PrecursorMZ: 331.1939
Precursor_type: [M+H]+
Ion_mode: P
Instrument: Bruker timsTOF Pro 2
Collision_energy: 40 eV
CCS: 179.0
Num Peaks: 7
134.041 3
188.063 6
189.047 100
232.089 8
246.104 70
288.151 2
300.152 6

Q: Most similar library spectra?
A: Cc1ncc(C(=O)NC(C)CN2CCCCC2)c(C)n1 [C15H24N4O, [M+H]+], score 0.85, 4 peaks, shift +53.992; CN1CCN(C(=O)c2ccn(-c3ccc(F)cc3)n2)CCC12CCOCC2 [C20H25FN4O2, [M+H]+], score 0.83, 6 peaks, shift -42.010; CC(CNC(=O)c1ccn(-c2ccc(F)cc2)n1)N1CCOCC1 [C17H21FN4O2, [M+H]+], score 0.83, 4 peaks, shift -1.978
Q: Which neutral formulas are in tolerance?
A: C18H23FN4O (+3.1 ppm), C15H29F3O2S (+7.8 ppm), C13H26N6O2S (+8.6 ppm); 28 CHNOPSFCl formulas within 10 ppm
Q: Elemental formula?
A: C18H23FN4O
Q: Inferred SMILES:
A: C1CN(C(=O)c2ccn(-c3ccccc3F)n2)CC(C(C)C)N1C
Q: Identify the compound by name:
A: 4-[1-(2-fluorophenyl)-1H-pyrazole-3-carbonyl]-1-methyl-2-(propan-2-yl)piperazine
